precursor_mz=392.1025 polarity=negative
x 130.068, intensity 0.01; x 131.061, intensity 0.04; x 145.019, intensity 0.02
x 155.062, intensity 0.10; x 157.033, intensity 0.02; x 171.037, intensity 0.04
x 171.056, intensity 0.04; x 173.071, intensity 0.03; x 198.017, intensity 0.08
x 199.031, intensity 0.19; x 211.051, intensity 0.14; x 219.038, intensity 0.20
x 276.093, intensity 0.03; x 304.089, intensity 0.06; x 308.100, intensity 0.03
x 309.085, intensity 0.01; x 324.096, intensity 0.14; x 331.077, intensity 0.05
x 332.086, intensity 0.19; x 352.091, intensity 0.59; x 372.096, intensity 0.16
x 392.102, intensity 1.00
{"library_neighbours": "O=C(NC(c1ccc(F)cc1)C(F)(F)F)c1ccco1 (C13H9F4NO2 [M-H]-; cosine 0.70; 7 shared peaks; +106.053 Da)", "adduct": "[M-H]-", "formula": "C19H15F4N3O2", "smiles": "Cc1ccc(-n2[nH]c(C(=O)NC(c3ccc(F)cc3)C(F)(F)F)cc2=O)cc1", "instrument": "Bruker timsTOF Pro 2", "collision_energy": "stepped 20/40/60 eV", "ccs": "192.7"}
